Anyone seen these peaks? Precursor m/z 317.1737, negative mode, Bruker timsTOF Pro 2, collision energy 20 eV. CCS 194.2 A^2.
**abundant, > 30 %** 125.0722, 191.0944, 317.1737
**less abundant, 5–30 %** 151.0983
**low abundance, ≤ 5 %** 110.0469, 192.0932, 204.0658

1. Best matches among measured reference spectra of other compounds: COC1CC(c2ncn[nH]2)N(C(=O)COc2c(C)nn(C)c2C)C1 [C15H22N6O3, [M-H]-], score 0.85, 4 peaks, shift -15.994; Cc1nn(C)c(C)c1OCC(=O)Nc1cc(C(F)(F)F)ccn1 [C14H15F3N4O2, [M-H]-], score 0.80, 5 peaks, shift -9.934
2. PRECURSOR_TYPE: [M-H]-
3. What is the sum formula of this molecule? C15H22N6O2
4. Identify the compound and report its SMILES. Cc1nn(C)c(C)c1OCC(=O)N1CCCCC1c1nc[nH]n1
